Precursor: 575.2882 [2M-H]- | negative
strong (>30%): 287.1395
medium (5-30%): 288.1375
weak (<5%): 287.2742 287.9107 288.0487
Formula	C16H20N2O3
Precursor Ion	C32H39N4O6-
Fragments	287.1395 C16H19N2O3-
Instrument	Bruker timsTOF Pro 2
Collision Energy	40 eV
Ccs	255.8
